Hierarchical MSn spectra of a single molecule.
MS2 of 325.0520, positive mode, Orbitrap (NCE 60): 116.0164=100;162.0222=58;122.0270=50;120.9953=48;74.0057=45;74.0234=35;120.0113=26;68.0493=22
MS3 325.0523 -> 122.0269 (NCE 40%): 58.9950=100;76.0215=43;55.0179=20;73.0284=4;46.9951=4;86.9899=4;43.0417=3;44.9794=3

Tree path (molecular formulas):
C10H17N2O6S2+ -(C7H9NO4S)-> C3H8NO2S+
{"adduct": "[M+H]+", "formula": "C10H16N2O6S2", "name": "N,N'-Diacetyl-L-cystine", "smiles": "O=C(C)NC(CSSCC(NC(C)=O)C(=O)O)C(=O)O"}
